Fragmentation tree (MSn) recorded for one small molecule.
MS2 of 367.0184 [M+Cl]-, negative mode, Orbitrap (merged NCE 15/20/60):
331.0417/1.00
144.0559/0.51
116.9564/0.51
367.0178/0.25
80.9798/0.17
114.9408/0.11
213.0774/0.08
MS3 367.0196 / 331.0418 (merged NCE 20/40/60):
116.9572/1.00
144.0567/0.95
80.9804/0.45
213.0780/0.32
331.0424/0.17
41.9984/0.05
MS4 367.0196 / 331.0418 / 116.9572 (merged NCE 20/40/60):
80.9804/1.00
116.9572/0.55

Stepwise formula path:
C15H13Cl2N4OS-, minus ClH gives C15H12ClN4OS-, minus C11H10N4O gives C4H2ClS-
- Formula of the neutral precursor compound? C15H13ClN4OS
- Structural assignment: c1(Cl)ccc(C(=O)NCCn2ccc(-c3ccncc3)n2)s1
